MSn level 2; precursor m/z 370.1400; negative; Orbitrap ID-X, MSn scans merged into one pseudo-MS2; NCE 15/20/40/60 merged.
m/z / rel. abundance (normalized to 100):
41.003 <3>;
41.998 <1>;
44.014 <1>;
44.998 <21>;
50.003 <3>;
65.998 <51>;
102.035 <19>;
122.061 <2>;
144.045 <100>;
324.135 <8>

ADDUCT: [M+HCOO]-
NEUTRAL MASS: 325.1426
PRECURSOR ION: C19H20N3O5-
FRAGMENTS: 324.135 C18H18N3O3-, 144.045 C9H6NO-, 102.035 C7H4N-, 65.998 C3NO-, 50.003 C3N-
NEUTRAL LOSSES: CH2O2 (formic acid from the adduct) to 324.135
FORMULA: C18H19N3O3
RDBE: 11
GROUPS: amide, alcohol, benzene ring
SMILES: Cn1cccc1C(O)CCNC(=O)c1cc(-c2ccccc2)on1
